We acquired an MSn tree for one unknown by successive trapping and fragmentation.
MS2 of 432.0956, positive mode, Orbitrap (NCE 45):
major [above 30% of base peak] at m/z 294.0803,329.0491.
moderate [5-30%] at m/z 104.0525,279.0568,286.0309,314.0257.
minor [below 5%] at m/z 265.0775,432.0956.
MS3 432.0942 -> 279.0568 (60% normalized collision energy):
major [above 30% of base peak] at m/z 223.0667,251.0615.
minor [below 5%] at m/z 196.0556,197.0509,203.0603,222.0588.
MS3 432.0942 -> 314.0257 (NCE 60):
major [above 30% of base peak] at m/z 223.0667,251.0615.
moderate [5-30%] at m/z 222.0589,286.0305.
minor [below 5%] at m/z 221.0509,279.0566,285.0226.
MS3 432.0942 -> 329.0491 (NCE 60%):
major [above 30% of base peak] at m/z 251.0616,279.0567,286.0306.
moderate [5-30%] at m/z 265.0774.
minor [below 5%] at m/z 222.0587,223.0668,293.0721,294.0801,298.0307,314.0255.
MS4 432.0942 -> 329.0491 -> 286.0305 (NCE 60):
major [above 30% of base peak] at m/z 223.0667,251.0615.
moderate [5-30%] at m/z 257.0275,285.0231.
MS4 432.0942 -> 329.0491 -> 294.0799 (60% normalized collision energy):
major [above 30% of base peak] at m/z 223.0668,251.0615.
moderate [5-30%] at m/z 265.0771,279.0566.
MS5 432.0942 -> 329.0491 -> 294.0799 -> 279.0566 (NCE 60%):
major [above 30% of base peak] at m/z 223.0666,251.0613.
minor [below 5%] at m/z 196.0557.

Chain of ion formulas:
C21H20ClFN3O2S+ -(C5H12ClNS)-> C16H8FN2O2+
C21H20ClFN3O2S+ -(C4H9NS)-> C17H11ClFN2O2+ -(C2H3O)-> C15H8ClFN2O+
C21H20ClFN3O2S+ -(C4H9NS)-> C17H11ClFN2O2+ -(Cl)-> C17H11FN2O2+ -(CH3)-> C16H8FN2O2+
ADDUCT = [M+H]+
FORMULA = C21H19ClFN3O2S
SMILES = COc1ccc(Nc2c(C(=O)N3CCSCC3)cnc3ccc(F)cc23)cc1Cl
